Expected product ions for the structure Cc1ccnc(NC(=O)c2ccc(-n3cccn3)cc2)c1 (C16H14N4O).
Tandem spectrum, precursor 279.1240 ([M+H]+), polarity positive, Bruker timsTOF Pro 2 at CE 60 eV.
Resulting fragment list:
+ <5% | 65.0387	115.0425
++ 5-30% | 90.0344	92.0506	102.0344	115.0552	171.0561
+++ >30% | 89.0391	116.0503	117.0457	142.0535	143.0609
CCS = 167.0
